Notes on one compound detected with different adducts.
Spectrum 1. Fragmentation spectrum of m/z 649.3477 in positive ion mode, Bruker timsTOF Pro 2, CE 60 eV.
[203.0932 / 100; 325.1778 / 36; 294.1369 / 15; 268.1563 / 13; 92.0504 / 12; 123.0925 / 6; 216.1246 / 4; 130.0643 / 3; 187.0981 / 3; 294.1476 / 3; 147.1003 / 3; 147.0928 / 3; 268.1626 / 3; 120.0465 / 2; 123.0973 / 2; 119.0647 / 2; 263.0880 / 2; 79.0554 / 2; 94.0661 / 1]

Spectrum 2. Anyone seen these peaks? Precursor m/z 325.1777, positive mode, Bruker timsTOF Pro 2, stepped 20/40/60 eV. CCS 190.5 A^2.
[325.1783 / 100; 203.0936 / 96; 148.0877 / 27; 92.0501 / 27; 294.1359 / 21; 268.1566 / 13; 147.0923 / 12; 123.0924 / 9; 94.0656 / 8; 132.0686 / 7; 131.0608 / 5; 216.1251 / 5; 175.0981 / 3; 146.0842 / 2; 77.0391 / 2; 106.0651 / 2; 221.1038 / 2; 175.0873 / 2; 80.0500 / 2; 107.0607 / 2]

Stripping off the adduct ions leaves 324.1702 from 649.3477 as [2M+H]+; 324.1704 from 325.1777 as [M+H]+.
Q: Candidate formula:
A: C17H20N6O
Q: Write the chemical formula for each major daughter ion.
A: from the [2M+H]+ precursor, 325.1778 C17H21N6O+; 294.1369 C16H16N5O+; 203.0932 C10H11N4O+; 123.0925 C7H11N2+; 92.0504 C6H6N+
Q: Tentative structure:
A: c1(C)c(-c2cc(C(=O)N(C)Cc3cccnc3)[nH]n2)c(C)nn1C
